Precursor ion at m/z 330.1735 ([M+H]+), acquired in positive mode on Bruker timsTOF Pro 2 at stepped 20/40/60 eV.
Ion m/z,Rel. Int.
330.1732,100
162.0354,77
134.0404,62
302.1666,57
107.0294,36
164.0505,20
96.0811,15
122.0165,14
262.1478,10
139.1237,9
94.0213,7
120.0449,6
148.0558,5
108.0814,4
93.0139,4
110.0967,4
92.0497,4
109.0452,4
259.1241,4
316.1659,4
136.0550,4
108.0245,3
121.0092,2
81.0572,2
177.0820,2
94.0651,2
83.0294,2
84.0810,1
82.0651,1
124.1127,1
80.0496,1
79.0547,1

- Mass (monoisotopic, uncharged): 329.1652
- Formula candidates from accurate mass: C17H20FN5O (+3.1 ppm), C9H24FN7O3S (+5.1 ppm), C12H20F5N5 (+7.1 ppm), C14H30ClFNO2P (-7.4 ppm); 33 CHNOPSFCl formulas within 10 ppm
- Suggest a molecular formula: C17H20FN5O
- Which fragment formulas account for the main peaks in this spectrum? 162.0354 C9H5FNO+, 134.0404 C8H5FN+, 107.0294 C7H4F+
- Translate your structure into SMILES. CN1CC2CN(C(=O)c3cc(-n4ccnn4)ccc3F)CC2(C)C1
